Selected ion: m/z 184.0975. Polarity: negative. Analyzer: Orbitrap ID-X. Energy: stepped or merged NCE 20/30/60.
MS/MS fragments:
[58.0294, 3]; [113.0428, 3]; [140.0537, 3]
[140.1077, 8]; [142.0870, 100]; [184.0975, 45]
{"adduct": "[M-H]-", "neutral_mass": "185.1052", "precursor_ion": "C9H14NO3-", "fragments": "142.0870 C7H12NO2-, 140.1077 C8H14NO-, 58.0294 C2H4NO-", "neutral_losses": "C2H2O (ketene) to 142.0870; CO2 (carbon dioxide) to 140.1077", "formula": "C9H15NO3", "rdbe": "3", "groups": "carboxylic acid, amide", "smiles": "CC(=O)NC(C(=O)O)C1CCCC1", "name": "2-acetamido-2-cyclopentylacetic acid"}
